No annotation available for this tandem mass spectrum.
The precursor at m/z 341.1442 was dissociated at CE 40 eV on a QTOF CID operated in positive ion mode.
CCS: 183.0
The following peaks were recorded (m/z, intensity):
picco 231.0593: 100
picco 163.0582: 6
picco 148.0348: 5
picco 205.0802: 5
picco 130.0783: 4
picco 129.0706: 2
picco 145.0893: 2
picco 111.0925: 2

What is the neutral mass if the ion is [M+H]+? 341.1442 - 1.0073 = 340.1369 Da.
Accurate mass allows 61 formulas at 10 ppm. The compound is C18H20N4OS (+3.4 ppm, 11 rings plus double bonds).
Given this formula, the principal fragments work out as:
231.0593 C12H11N2OS+, loss of C6H10N2
205.0802 C11H13N2S+, loss of C7H8N2O
Observed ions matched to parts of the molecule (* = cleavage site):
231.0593 *C(=O)Nc1ncc(-c2ccc(C)cc2C)s1
205.0802 *Nc1ncc(-c2ccc(C)cc2C)s1
Top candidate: 3-[5-(2,4-dimethylphenyl)-1,3-thiazol-2-yl]-1-[2-(1H-pyrrol-1-yl)ethyl]urea, C18H20N4OS, SMILES Cc1ccc(-c2cnc(NC(=O)NCCn3cccc3)s2)c(C)c1
